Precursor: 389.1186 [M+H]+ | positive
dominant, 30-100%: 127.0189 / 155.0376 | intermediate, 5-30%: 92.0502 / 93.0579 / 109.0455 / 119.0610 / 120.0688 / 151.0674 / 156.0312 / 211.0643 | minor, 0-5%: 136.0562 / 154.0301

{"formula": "C19H18ClFN4O2", "fragments": "155.0376 C7H8ClN2+; 151.0674 C8H8FN2+; 109.0455 C7H6F+", "smiles": "n1oc(CNc2cc(NC(=O)CC)ccc2Cl)nc1-c1ccc(C)c(F)c1", "name": "N-[4-chloro-3-({[3-(3-fluoro-4-methylphenyl)-1,2,4-oxadiazol-5-yl]methyl}amino)phenyl]propanamide", "instrument": "Bruker timsTOF Pro 2", "collision_energy": "60 eV", "ccs": "185.5"}
